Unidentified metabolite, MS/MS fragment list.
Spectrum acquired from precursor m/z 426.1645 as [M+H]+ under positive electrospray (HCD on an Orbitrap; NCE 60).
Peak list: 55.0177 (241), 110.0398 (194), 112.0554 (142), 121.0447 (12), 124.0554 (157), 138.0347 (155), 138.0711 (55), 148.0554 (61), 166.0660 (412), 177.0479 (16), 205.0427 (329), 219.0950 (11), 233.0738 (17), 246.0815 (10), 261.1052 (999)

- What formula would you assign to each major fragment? 261.1052 C14H17N2OS+, 205.0427 C10H9N2OS+, 166.0660 C9H9FNO+, 138.0347 C7H5FNO+, 124.0554 C7H7FN+, 112.0554 C6H7FN+, 110.0398 C6H5FN+, 55.0177 C3H3O+
- m/z 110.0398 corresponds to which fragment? C6H5FN+
- Molecular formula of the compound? C23H24FN3O2S
- In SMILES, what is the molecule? CCc1c(C#N)c(SCCC(=O)Nc2ccc(F)cc2)nc2c1C(=O)CC(C)(C)C2
